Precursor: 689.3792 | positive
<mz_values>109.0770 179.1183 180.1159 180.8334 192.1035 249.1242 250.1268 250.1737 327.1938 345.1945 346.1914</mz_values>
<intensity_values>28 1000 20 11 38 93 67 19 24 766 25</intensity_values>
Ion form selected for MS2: [2M+H]+
What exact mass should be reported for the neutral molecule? 344.1848
Based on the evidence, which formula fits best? C18H24N4O3
Give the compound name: rac-N-[(2R,3S)-2-(1-ethyl-1H-pyrazol-4-yl)oxan-3-yl]-4,5,6,7-tetrahydro-1,2-benzoxazole-3-carboxamide
Translate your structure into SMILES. CCn1cc(C2OCCCC2NC(=O)c2noc3c2CCCC3)cn1
Instrument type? Bruker timsTOF Pro 2
Energy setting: 40 eV
Collision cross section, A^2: 260.1
